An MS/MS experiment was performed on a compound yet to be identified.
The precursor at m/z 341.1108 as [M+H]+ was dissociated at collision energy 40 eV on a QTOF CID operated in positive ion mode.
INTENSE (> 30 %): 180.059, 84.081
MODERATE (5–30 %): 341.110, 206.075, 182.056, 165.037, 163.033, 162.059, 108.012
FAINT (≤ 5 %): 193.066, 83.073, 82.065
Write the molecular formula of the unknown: C14H20N4O2S2
Q: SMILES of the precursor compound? CCc1cc2c(NC3CCN(S(C)(=O)=O)CC3)ncnc2s1
